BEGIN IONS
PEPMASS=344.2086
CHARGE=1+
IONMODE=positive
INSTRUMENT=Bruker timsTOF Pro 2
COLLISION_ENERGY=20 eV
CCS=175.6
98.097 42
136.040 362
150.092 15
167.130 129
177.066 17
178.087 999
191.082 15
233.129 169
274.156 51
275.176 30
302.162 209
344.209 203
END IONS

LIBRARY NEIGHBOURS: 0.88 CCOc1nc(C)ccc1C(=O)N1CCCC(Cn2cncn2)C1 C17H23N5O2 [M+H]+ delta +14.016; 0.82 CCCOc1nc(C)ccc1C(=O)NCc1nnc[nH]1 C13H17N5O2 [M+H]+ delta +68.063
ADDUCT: [M+H]+
FORMULA: C18H25N5O2
FRAGMENTS: 302.162 C15H20N5O2+; 178.087 C10H12NO2+; 136.040 C7H6NO2+
RDBE: 9
SMILES: CCCOc1nc(C)ccc1C(=O)N1CCCC(Cn2ccnn2)C1
